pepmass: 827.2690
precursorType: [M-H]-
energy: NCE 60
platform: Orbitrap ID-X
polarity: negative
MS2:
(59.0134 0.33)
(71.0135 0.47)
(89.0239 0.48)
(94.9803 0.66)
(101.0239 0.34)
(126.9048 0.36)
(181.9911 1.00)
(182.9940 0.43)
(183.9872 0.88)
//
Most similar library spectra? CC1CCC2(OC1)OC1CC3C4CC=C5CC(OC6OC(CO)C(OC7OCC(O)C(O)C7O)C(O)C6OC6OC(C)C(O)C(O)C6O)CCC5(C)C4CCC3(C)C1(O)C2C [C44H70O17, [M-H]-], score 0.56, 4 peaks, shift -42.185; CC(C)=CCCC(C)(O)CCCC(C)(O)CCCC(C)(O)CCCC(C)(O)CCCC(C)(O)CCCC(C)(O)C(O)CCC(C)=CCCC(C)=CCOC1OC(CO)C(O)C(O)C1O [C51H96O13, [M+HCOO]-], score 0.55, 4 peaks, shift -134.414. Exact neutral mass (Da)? 828.2747. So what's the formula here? C30H52O26. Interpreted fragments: 71.0135 C3H3O2-, 59.0134 C2H3O2-. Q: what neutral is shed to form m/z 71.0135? C27H48O24. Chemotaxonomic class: Carbohydrates and carbohydrate conjugates. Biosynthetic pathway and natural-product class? Carbohydrates; Saccharides; Polysaccharides. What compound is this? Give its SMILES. O1C(CO)C(O)C(O)C1(COC1(CO)OC(CO)C(O)C1O)OCC1(OCC2(OC3OC(CO)C(O)C(O)C3O)OC(CO)C(O)C2O)OC(CO)C(O)C1O. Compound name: 1F-Fructofuranosylnystose. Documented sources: Saussurea costus, Allium cepa.
